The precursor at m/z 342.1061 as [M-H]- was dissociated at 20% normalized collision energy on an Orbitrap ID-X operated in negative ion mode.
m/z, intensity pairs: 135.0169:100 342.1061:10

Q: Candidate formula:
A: C15H16F3N3O3
Q: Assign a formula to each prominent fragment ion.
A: 135.0169 C4H2F3N2-
Q: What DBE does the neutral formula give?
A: 8
Q: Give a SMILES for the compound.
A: COc1cc(OC)cc(C(=O)NCCn2ccc(C(F)(F)F)n2)c1
